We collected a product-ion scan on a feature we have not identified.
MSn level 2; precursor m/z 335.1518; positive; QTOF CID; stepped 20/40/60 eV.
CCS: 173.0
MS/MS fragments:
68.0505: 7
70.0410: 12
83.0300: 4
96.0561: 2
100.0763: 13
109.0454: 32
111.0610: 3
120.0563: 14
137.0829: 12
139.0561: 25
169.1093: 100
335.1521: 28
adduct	[M+H]+
formula	C16H19FN4O3
groups	amide; methoxy; benzene ring; pyrrolidine; aryl fluoride
smiles	COc1ccc(F)cc1CC(=O)N1CC(OC)CC1c1ncn[nH]1
